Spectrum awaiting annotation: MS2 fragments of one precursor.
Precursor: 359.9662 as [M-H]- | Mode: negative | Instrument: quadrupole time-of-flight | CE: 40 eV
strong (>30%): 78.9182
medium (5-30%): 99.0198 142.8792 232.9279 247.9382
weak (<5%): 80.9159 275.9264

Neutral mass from [M-H]-: 359.9662 + 1.0073 = 360.9735 Da.
Allowing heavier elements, C11H12BrN3O4S fits at +0.8 ppm (RDBE 7).
Subformula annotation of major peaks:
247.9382 C7H7BrNO2S-, loss of C4H4N2O2
232.9279 C7H6BrO2S-, loss of C4H5N3O2
99.0198 C3H3N2O2-, loss of C8H8BrNO2S
78.9182 Br-, loss of C11H11N3O4S; bromide
Structure: Cc1ccc(Br)c(S(=O)(=O)NCCc2nc(=O)o[nH]2)c1 (C11H12BrN3O4S).
